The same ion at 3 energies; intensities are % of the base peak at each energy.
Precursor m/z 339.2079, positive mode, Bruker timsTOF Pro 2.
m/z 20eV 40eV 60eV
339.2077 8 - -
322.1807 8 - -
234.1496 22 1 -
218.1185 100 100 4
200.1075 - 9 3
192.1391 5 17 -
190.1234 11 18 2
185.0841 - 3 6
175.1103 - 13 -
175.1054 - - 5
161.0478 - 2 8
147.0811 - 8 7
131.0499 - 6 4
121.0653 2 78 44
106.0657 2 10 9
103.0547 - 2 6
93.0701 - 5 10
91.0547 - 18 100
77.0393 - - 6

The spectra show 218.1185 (C13H16NO2+) as the strongest signal at low energy, with 91.0547 (C7H7+) taking its place at high energy.
How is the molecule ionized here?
[M+H]+
Which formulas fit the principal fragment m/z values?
234.1496 C14H20NO2+, 218.1185 C13H16NO2+, 192.1391 C12H18NO+, 190.1234 C12H16NO+, 121.0653 C8H9O+, 93.0701 C7H9+, 91.0547 C7H7+
Composition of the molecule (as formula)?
C21H26N2O2
Output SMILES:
COc1ccccc1CC1CCCN1C(=O)CC(N)c1ccccc1
